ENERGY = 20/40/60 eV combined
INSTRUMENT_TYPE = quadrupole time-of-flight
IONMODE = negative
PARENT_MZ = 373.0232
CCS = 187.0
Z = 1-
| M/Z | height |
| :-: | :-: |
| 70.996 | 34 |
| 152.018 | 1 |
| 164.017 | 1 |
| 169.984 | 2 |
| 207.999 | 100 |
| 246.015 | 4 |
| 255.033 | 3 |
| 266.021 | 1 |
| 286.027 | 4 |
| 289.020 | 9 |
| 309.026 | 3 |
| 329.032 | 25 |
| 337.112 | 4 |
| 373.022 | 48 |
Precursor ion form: [M-H]-. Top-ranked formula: C15H13ClF2N2O3S. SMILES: Cc1nc(-c2ccc(Cl)cc2)sc1C(=O)NC(CC(F)F)C(=O)O.
